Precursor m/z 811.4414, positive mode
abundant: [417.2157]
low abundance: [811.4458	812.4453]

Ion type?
[2M+Na]+
What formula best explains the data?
C24H30N2O3
Which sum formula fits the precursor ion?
C48H60N4NaO6+
Main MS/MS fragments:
417.2157 C24H30N2NaO3+
Which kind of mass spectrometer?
Bruker timsTOF Pro 2
CE:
stepped 20/40/60 eV
Collision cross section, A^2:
287.1
